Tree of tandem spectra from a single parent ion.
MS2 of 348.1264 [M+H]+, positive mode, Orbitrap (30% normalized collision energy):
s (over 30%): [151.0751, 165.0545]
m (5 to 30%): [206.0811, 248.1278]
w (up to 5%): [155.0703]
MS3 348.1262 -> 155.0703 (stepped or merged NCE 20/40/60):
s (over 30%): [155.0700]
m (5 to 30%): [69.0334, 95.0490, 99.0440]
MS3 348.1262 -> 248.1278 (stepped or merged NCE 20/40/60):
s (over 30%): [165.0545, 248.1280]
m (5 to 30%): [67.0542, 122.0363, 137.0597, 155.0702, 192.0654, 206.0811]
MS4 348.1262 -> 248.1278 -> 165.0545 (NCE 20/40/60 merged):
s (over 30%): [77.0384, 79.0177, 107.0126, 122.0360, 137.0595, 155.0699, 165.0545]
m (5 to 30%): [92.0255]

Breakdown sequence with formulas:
C18H22NO4S+ -(C4H4OS)-> C14H18NO3+ -(C5H9N)-> C9H9O3+
1. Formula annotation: C18H21NO4S
2. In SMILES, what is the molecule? COc1cc(OC)cc(C(=O)N2CCC(Oc3ccsc3)CC2)c1
